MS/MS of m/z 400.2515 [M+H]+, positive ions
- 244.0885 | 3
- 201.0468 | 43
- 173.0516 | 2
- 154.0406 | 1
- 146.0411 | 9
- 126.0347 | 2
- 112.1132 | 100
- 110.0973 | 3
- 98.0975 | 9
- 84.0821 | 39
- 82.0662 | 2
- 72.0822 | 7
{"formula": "C22H30FN5O", "fragments": "201.0468 C11H6FN2O+, 112.1132 C7H14N+, 84.0821 C5H10N+", "rdbe": "10", "groups": "amide, tertiary amine, benzene ring, pyrrolidine, pyrimidine, aryl fluoride", "smiles": "CCN1CCCC1CN(CCN(C)C)C(=O)c1ccc(-c2cncnc2)cc1F", "name": "N-[2-(dimethylamino)ethyl]-N-[(1-ethylpyrrolidin-2-yl)methyl]-2-fluoro-4-(pyrimidin-5-yl)benzamide", "instrument": "Bruker timsTOF Pro 2", "collision_energy": "60 eV", "ccs": "200.5"}
